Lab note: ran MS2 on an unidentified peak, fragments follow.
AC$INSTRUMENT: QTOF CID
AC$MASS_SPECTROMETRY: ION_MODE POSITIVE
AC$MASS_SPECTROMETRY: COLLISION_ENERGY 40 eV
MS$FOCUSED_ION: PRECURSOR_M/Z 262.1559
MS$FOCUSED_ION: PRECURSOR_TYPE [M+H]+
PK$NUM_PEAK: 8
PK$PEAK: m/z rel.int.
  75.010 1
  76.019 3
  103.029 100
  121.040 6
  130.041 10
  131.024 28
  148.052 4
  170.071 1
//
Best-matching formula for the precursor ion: C14H20N3O2+
Assign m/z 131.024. C7H3N2O+
Product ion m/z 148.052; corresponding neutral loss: C7H14O
Empirical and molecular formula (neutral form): C14H19N3O2
Groups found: amide; alcohol; nitrile; pyridine
Assigned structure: CC(C)(C)CC(CO)NC(=O)c1ccc(C#N)cn1
